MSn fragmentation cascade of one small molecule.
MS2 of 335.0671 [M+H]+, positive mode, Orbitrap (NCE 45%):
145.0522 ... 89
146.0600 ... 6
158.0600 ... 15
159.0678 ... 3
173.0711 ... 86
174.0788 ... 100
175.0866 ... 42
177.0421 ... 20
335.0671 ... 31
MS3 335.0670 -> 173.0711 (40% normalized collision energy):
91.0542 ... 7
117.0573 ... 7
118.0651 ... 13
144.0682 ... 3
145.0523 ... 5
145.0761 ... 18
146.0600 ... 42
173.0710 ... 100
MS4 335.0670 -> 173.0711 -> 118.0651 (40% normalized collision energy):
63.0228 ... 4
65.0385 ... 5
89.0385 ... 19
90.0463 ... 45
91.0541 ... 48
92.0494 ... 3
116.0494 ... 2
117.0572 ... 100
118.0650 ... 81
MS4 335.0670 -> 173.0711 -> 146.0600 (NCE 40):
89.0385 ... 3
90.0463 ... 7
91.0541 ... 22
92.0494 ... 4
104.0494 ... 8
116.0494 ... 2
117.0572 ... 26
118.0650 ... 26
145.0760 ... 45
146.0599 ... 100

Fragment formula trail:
C13H14F3N2O3S+ -(C3H5F3O2S)-> C10H9N2O+ -(C2HNO)-> C8H8N+
C13H14F3N2O3S+ -(C3H5F3O2S)-> C10H9N2O+ -(CHN)-> C9H8NO+
1. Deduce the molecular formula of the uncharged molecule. C13H13F3N2O3S
2. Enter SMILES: o1cccc1-c1cncc(CNS(=O)(=O)CCC(F)(F)F)c1
